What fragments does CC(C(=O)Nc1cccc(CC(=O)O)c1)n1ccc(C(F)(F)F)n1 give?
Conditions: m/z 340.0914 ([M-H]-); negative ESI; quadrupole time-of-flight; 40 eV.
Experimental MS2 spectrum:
strong (30-100%)	135.017 [C4H2F3N2-]
medium (5-30%)	143.043 [C6H5F2N2-],296.103 [C14H13F3N3O-]
weak (0-5%)	132.045 [C8H6NO-]
